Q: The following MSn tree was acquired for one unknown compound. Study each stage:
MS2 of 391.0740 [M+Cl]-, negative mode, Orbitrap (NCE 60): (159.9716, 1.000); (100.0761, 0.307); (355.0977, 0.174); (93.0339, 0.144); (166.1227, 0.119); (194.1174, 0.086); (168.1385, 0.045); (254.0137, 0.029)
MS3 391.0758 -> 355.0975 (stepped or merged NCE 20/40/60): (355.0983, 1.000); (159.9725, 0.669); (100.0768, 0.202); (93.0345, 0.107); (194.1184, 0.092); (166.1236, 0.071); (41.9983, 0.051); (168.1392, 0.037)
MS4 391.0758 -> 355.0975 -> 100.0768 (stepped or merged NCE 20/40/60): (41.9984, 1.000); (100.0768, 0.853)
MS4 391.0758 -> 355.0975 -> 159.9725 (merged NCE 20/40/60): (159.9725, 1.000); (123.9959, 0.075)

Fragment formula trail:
C17H22Cl3N2O2- -(ClH)-> C17H21Cl2N2O2- -(C12H11Cl2NO)-> C5H10NO-
C17H22Cl3N2O2- -(ClH)-> C17H21Cl2N2O2- -(C11H17NO2)-> C6H4Cl2N-
Formula: C17H22Cl2N2O2. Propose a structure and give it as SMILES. CC(C)(C)C(=O)N1CCC(C(=O)Nc2ccc(Cl)c(Cl)c2)CC1.
